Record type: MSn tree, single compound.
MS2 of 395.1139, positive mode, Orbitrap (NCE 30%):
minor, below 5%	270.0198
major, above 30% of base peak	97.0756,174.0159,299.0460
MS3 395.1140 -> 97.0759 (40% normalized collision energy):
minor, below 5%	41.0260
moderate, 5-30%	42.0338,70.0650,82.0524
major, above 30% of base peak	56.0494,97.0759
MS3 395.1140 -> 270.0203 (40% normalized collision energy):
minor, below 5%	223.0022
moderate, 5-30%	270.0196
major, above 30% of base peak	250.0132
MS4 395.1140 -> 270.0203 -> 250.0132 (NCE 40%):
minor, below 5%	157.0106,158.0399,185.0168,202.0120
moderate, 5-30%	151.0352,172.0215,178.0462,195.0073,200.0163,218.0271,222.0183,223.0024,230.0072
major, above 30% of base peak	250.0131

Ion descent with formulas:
C18H18F3N4OS+ -(C13H9F3N2OS)-> C5H9N2+
Precursor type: [M+H]+. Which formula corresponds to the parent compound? C18H17F3N4OS. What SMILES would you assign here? Cc1cc(C)n(C(CNC(=O)c2ccc(C(F)(F)F)nc2)c2ccsc2)n1.
